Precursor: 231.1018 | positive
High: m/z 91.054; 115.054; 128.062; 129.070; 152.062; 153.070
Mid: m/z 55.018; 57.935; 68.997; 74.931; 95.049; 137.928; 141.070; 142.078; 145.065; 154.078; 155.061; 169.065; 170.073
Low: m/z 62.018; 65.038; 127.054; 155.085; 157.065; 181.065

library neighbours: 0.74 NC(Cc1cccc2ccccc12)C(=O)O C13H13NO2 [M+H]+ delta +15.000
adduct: [M+H]+
formula: C14H14O3
fragments: 153.070 C12H9+, 152.062 C12H8+, 115.054 C9H7+
instrument: Orbitrap ID-X
collision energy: NCE 60%
